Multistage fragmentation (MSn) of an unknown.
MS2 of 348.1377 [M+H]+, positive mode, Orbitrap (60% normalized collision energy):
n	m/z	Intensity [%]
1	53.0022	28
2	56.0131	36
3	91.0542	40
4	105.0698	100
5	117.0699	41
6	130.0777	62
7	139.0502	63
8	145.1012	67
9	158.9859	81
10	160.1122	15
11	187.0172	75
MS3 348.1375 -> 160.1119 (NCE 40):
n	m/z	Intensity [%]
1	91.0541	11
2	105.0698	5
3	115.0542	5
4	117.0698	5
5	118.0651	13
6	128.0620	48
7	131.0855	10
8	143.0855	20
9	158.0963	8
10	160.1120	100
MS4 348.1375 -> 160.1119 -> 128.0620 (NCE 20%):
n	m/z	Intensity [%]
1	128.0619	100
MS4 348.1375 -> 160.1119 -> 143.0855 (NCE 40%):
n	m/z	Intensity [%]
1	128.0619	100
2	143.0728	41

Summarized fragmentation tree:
C17H22N3O3S+ -(C6H8N2O3S)-> C11H14N+ -(CH6N)-> C10H8+
C17H22N3O3S+ -(C6H8N2O3S)-> C11H14N+ -(H3N)-> C11H11+
Formula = C17H21N3O3S
Smiles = Cc1cccc(C2CCCN2S(=O)(=O)c2cnn3c2OCCC3)c1
